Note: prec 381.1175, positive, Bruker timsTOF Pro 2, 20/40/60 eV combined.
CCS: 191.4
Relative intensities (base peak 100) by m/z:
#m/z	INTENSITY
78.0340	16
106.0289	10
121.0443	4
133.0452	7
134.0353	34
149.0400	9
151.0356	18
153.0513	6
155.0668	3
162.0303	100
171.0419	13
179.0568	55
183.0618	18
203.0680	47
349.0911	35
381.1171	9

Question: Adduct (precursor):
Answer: [M+H]+
Question: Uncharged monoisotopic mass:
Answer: 380.1096
Question: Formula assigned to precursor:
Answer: C17H16F3N4O3+
Question: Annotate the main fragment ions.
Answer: 349.0911 C16H12F3N4O2+, 203.0680 C10H10F3O+, 183.0618 C10H9F2O+, 179.0568 C7H7N4O2+, 171.0419 C9H6F3+, 162.0303 C7H4N3O2+, 151.0356 C9H5F2+, 134.0353 C6H4N3O+
Question: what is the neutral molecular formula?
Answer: C17H15F3N4O3
Question: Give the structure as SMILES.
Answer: COCC(NC(=O)c1ccc2n[nH]c(=O)n2c1)c1cccc(C(F)(F)F)c1
Question: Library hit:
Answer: N-{2-methoxy-1-[3-(trifluoromethyl)phenyl]ethyl}-3-oxo-2H,3H-[1,2,4]triazolo[4,3-a]pyridine-6-carboxamide
